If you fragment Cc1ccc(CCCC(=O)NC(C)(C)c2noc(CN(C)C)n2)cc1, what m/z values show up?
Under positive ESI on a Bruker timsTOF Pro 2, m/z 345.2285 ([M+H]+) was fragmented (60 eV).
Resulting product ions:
strong (>30%): 105.071 [C8H9+]
medium (5-30%): 143.087 [C11H11+] 119.086 [C9H11+] 128.063 [C10H8+] 77.040 [C6H5+] 103.055 [C8H7+] 128.072 133.029 163.062
weak (<5%): 91.056 [C7H7+] 183.028
